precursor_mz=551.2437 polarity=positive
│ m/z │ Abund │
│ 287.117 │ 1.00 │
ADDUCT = [2M+Na]+
FORMULA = C14H17FN2O2
INSTRUMENT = Bruker timsTOF Pro 2
COLLISION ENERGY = 40 eV
CCS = 218.7
